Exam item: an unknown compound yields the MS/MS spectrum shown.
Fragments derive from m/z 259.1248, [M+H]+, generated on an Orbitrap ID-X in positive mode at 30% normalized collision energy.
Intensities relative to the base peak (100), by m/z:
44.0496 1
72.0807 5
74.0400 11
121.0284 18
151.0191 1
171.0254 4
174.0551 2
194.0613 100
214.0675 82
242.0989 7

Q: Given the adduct [M+H]+, what is the neutral mass? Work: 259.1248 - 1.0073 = 258.1175 Da.
6 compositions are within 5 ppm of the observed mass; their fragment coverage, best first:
C12H16F2N2O2 -1.8 ppm, 56%
C7H17ClF2N6 +1.5 ppm, 8%
C15H15FN2O +2.6 ppm, 8%
C13H20FO2P -3.8 ppm, 8%
C12H16F2N2O2 accounts for m/z 171.0254 as C8H5F2O2+, something the runner-up C7H17ClF2N6 cannot do.
Best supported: C12H16F2N2O2, mass error -1.8 ppm, RDBE 5.
Reading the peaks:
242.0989 C12H14F2NO2+, loss of ammonia (H3N)
214.0675 C10H10F2NO2+, loss of dimethylamine or ethylamine (C2H7N)
194.0613 C10H9FNO2+, loss of C2H8FN
171.0254 C8H5F2O2+, loss of C4H12N2
121.0284 C7H5O2+, loss of C5H12F2N2
72.0807 C4H10N+, loss of C8H7F2NO2
Putative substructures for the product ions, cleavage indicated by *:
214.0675 *CCNC(=O)c1ccccc1OC(F)F
171.0254 *C(=O)c1ccccc1OC(F)F
121.0284 *Oc1ccccc1C(*)=O
72.0807 *CCNCC
This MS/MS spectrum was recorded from CCNCCNC(=O)c1ccccc1OC(F)F, which has the formula C12H16F2N2O2.
